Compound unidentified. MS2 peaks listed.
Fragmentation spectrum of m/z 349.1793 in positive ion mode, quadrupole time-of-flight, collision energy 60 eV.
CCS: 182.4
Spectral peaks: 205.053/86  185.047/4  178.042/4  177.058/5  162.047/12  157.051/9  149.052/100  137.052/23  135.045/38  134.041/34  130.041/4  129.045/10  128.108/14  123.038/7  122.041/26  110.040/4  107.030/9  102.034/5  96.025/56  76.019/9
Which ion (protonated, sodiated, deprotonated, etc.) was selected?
[M+H]+
Formula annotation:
C16H21FN6O2
Functional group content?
tertiary amine; urea; pyridine; morpholine; pyrazole; aryl fluoride
Assigned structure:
CC1CN(CCNC(=O)Nc2ccn(-c3ncccc3F)n2)CCO1
